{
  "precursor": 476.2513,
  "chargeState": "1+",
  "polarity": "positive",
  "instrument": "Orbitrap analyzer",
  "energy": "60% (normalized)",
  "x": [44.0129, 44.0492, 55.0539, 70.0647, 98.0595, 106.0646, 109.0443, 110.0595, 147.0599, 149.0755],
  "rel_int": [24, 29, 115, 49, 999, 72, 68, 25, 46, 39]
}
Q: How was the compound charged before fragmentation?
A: [M+H]+
Q: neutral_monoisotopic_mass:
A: 475.2435
Q: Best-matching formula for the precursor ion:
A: C29H32F2N3O+
Q: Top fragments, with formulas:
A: 109.0443 C7H6F+, 106.0646 C7H8N+, 98.0595 C5H8NO+, 70.0647 C4H8N+, 55.0539 C4H7+
Q: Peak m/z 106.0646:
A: C7H8N+
Q: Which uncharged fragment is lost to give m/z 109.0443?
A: C22H26FN3O
Q: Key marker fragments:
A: 109.0443 = fluorobenzyl
Q: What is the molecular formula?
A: C29H31F2N3O
Q: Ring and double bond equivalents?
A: 15
Q: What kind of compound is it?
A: Benzene and substituted derivatives / Diphenylmethanes
Q: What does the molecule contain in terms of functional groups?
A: lactam; tertiary amine; aniline nitrogen; benzene ring; piperidine; aryl fluoride
Q: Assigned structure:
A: O=C1NCN(c2ccccc2)C12CCN(CCCC(c1ccc(F)cc1)c1ccc(F)cc1)CC2
Q: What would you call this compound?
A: Fluspirilene
